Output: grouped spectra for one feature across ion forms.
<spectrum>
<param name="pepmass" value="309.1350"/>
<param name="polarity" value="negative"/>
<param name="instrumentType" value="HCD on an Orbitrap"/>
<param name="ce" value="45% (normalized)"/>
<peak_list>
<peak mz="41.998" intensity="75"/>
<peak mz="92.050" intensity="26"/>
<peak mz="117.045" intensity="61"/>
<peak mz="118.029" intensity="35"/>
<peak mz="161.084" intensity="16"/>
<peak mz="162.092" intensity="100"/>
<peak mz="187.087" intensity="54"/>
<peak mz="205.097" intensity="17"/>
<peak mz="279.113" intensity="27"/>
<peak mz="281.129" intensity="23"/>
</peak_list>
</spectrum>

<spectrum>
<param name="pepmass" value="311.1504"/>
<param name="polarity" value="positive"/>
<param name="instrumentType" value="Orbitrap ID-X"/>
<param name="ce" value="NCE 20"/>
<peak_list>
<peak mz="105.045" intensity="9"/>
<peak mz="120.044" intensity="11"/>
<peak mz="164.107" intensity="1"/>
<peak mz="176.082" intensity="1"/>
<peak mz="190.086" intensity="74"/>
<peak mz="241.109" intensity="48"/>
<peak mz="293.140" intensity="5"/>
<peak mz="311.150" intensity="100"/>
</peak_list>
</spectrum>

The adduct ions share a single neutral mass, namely 310.1423 from 309.1350 as [M-H]-, 310.1431 from 311.1504 as [M+H]+.
Chemical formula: C17H18N4O2. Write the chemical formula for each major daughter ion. from the [M+H]+ precursor, 293.140 C17H17N4O+; 241.109 C13H13N4O+; 190.086 C11H12NO2+; 120.044 C7H6NO+; 105.045 C6H5N2+. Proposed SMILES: CCCC(=O)Nc1ccc(C(=O)NN=Cc2cccnc2)cc1.
